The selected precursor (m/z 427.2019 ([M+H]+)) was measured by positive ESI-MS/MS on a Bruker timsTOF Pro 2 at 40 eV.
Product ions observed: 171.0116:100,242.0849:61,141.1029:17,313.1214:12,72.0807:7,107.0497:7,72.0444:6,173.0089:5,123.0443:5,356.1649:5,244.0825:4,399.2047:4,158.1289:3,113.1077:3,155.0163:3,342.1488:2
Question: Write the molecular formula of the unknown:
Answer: C19H30N4O5S
Question: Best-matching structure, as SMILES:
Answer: COc1ccc(S(=O)(=O)NC(C(=O)NCCN2CCN(C)C(=O)C2)C(C)C)cc1
